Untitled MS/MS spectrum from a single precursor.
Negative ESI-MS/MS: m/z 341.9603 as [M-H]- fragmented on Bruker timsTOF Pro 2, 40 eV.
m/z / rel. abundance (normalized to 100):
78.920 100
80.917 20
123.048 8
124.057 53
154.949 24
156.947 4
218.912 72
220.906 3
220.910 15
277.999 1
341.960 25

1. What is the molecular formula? C13H11BrFNO2S
2. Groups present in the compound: aniline nitrogen, sulfonamide, benzene ring, aryl fluoride, aryl bromide
3. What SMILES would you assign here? c1c(F)ccc(C)c1NS(=O)(=O)c1cccc(Br)c1
